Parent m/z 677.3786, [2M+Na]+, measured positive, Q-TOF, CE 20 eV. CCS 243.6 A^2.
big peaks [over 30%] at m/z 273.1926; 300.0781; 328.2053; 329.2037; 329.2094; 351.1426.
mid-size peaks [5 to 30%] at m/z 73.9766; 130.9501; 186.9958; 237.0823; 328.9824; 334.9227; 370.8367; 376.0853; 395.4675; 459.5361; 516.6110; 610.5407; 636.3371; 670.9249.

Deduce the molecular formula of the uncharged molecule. C19H25N3O2
